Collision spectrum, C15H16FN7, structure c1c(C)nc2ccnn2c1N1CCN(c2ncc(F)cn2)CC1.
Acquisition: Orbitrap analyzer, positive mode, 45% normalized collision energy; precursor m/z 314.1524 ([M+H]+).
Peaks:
strong (>30%): 166.077
medium (5-30%): 314.152 175.098 167.073 140.062
weak (<5%): 151.054 148.087 124.030
